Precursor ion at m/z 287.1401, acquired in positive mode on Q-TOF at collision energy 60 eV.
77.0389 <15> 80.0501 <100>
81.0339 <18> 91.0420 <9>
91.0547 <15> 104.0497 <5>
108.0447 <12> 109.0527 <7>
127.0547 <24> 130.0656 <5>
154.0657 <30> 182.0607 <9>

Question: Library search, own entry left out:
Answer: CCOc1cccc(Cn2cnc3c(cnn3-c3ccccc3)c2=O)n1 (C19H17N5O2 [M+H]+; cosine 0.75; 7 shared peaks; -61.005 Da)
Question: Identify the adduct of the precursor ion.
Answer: [M+H]+
Question: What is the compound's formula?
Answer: C16H18N2O3
Question: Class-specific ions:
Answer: 77.0389 = phenyl
Question: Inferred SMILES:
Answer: CCOc1cccc(COc2ccccc2C(=O)NC)n1
Question: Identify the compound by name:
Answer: 2-[(6-ethoxypyridin-2-yl)methoxy]-N-methylbenzamide
